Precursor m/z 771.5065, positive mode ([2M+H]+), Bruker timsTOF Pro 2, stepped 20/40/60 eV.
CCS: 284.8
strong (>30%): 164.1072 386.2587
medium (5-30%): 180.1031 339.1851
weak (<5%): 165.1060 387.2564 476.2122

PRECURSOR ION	C42H63N10O4+
FRAGMENTS	164.1072 C10H14NO+
FORMULA	C21H31N5O2
RDBE	9
SMILES	C1CC1c1nc(CN2CCCN(C(=O)c3cc(C)n(C(C)C)c3C)CC2)no1
